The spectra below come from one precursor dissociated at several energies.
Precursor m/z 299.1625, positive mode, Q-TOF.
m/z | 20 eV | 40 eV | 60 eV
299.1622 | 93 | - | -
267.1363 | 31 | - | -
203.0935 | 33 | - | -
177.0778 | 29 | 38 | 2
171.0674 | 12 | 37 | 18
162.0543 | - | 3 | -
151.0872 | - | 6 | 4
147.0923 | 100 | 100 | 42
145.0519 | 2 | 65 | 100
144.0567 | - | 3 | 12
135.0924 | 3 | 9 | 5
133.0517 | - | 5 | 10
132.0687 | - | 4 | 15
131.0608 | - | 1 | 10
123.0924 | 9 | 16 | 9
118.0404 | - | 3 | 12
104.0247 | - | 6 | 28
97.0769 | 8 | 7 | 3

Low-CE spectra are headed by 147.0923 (C9H11N2+); high-CE spectra are headed by 145.0519 (C7H5N4+).
Question: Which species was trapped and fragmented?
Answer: [M+H]+
Question: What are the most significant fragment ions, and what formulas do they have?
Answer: 267.1363 C14H15N6+, 203.0935 C10H11N4O+, 177.0778 C8H9N4O+, 171.0674 C9H7N4+, 147.0923 C9H11N2+, 145.0519 C7H5N4+, 144.0567 C8H6N3+, 133.0517 C6H5N4+
Question: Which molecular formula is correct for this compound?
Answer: C15H18N6O
Question: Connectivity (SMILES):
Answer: COC1CC(c2nc(C)c(C)[nH]2)N(c2nccc(C#N)n2)C1
Question: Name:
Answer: 2-[(2S,4R)-2-(4,5-dimethyl-1H-imidazol-2-yl)-4-methoxypyrrolidin-1-yl]pyrimidine-4-carbonitrile
